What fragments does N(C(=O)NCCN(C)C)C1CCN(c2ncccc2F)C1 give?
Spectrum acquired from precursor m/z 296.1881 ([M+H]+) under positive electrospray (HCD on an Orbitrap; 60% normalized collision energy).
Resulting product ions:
72.081[100%][C4H10N+] 165.082[39%][C9H10FN2+] 115.087[22%][C5H11N2O+] 125.051[8%][C6H6FN2+] 150.059[7%][C8H7FN2+] 70.065[7%][C4H8N+] 114.035[7%] 44.050[6%][C2H6N+]
